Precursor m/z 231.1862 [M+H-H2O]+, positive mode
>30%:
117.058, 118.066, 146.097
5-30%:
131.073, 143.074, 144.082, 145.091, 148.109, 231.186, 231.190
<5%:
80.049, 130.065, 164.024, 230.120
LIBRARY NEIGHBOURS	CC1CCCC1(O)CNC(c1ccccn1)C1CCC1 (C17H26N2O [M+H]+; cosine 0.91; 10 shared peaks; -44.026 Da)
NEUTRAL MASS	248.1889
CANDIDATE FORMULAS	C12H25FN2O2 (-2.1 ppm), C15H24N2O (+2.5 ppm), C13H29O2P (-4.1 ppm), C14H29ClO (-4.9 ppm), C8H21FN8 (+8.7 ppm)
FORMULA	C15H24N2O
FRAGMENTS	146.097 C10H12N+; 145.091 C10H11N+; 144.082 C10H10N+; 143.074 C10H9N+; 131.073 C9H9N+; 130.065 C9H8N+; 118.066 C8H8N+; 117.058 C8H7N+
RDBE	5
SMILES	CC(C)C(O)CNC(c1ccccn1)C1CCC1
INSTRUMENT	Bruker timsTOF Pro 2
COLLISION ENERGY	stepped 20/40/60 eV
CCS	153.9
